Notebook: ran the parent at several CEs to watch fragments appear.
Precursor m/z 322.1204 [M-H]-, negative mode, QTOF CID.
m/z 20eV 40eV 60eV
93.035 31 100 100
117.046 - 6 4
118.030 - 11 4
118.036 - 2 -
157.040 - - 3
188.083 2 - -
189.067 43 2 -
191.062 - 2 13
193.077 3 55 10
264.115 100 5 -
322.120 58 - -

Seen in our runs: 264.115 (C16H14N3O-) tops the low-energy scan, 93.035 (C6H5O-) tops the high-energy scan.
FORMULA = C18H17N3O3
SMILES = CCc1nnc(-c2cccc(NC(=O)COc3ccccc3)c2)o1
